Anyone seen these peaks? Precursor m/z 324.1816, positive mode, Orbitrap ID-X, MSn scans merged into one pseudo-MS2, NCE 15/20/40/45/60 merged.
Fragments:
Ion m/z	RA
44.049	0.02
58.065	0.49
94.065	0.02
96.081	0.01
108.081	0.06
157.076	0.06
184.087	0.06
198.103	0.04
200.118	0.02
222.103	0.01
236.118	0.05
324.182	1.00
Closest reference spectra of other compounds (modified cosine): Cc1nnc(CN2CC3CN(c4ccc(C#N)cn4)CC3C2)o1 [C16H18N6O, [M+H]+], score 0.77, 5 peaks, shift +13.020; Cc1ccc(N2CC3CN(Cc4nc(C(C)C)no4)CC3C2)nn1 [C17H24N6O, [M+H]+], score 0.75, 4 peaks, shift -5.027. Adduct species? [M+H]+. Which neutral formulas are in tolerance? C18H21N5O (-0.9 ppm), C13H21F4N5 (+3.1 ppm), C15H27F2NO2S (+3.9 ppm); 11 CHNOPSFCl formulas within 5 ppm. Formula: C18H21N5O. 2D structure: NC(=O)CN1CC2CN(c3ccc(-c4ccccc4)nn3)CC2C1. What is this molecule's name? 2-[5-(6-phenylpyridazin-3-yl)-octahydropyrrolo[3,4-c]pyrrol-2-yl]acetamide.
